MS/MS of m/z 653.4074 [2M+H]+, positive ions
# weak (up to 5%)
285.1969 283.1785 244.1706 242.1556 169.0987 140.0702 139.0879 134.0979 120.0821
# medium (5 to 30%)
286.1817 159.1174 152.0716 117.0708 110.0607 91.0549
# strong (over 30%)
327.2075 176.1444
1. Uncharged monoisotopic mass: 326.1994
2. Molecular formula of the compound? C20H26N2O2
3. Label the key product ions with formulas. 327.2075 C20H27N2O2+, 176.1444 C12H18N+, 152.0716 C8H10NO2+
4. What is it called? 3-(3,5-dimethyl-1,2-oxazol-4-yl)-1-[3-phenyl-3-(propan-2-yl)azetidin-1-yl]propan-1-one
5. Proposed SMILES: Cc1noc(C)c1CCC(=O)N1CC(c2ccccc2)(C(C)C)C1
6. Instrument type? Bruker timsTOF Pro 2
7. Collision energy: 60 eV
8. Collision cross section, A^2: 259.5
